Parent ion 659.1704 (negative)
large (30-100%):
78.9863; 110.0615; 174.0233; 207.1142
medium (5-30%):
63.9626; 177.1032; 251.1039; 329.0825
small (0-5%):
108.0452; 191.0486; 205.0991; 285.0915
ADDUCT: [2M-H]-
FORMULA: C13H18N2O6S
SMILES: Cc1oc(CNC(=O)C2CCCN2S(C)(=O)=O)cc1C(=O)O
INSTRUMENT: Bruker timsTOF Pro 2
COLLISION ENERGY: 60 eV
CCS: 242.6
